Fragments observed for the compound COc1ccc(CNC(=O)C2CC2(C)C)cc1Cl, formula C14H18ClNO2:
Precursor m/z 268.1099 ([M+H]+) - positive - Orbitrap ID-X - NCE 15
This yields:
155.0257 999 C8H8ClO+
97.0647 518 C6H9O+
268.1099 107 C14H19ClNO2+
126.0912 65 C7H12NO+
